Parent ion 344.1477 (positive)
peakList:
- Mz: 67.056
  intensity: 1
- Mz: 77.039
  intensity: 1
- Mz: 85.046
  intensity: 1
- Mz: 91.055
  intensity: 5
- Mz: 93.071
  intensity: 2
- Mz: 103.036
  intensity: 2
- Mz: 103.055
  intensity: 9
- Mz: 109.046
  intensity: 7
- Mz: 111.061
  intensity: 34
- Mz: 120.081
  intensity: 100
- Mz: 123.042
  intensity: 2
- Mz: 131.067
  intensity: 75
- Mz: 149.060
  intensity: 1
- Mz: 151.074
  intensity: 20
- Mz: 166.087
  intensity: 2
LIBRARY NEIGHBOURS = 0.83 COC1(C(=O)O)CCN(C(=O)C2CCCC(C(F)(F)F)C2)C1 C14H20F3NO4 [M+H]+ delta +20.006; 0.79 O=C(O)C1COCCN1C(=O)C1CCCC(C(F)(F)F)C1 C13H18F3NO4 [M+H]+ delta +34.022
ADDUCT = [M+H]+
FORMULA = C17H20F3NO3
PRECURSOR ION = C17H21F3NO3+
SMILES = c1(CC(NC(=O)C2CCCCC2C(F)(F)F)C(=O)O)ccccc1
NAME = 3-phenyl-2-{[2-(trifluoromethyl)cyclohexyl]formamido}propanoic acid
INSTRUMENT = Bruker timsTOF Pro 2
COLLISION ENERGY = 40 eV
CCS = 171.5
